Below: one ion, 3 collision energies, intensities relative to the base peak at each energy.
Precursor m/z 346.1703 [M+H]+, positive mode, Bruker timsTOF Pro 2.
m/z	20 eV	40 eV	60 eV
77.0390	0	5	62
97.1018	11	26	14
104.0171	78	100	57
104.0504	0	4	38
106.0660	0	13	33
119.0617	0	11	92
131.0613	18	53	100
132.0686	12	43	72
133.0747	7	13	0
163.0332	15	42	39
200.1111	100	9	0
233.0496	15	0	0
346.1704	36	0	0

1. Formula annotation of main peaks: 233.0496 C10H9N4OS+; 200.1111 C10H18NOS+; 106.0660 C7H8N+; 104.0504 C7H6N+; 104.0171 C3H6NOS+; 97.1018 C7H13+; 77.0390 C6H5+
2. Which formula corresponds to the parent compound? C17H23N5OS
3. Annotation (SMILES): CC1CCCCC1NC(=O)CSCc1nnnn1-c1ccccc1
